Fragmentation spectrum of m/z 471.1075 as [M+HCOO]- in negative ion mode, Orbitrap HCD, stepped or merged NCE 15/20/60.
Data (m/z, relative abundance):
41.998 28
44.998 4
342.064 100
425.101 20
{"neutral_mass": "426.1095", "formula": "C21H19ClN4O4", "fragments": "425.101 C21H18ClN4O4-; 342.064 C17H13ClN3O3-; 41.998 CNO-", "smiles": "COc1cc2nccc(Oc3ccc(NC(=O)NC4CC4)c(Cl)c3)c2cc1C(N)=O", "name": "Lenvatinib"}
